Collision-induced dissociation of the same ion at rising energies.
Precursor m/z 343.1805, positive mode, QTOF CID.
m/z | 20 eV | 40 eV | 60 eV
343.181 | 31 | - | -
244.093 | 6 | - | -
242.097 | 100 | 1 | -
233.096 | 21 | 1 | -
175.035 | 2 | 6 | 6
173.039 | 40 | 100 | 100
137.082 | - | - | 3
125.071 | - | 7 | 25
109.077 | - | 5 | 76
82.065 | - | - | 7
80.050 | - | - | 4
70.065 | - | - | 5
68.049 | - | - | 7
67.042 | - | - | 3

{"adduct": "[M+H]+", "formula": "C15H26N4O3S", "smiles": "CCN(CC)C(=O)C1CCCN1S(=O)(=O)c1c(C)nn(C)c1C", "name": "N,N-diethyl-1-[(1,3,5-trimethyl-1H-pyrazol-4-yl)sulfonyl]pyrrolidine-2-carboxamide"}
